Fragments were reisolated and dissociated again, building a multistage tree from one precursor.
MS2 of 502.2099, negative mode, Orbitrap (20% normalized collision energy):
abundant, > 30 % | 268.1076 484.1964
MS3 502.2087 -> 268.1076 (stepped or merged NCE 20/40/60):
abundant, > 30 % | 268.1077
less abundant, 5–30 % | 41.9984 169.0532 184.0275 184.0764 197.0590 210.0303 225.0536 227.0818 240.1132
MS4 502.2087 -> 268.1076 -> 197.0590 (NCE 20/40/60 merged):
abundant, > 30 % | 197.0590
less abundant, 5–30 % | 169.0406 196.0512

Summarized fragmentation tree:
C27H28N5O5- -(C12H14N2O3)-> C15H14N3O2- -(C4H7O)-> C11H7N3O-
1. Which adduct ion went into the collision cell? [M-H]-
2. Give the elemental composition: C27H29N5O5
3. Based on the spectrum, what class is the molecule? Diazanaphthalenes / Benzodiazines
4. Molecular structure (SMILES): CC(C)C1(O)NC(=O)C(CC2(O)c3ccccc3N3C(=O)C(C)(C)NC32)n2c1nc1ccccc1c2=O
5. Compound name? Scequinadoline I
6. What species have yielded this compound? Pseudallescheria boydii
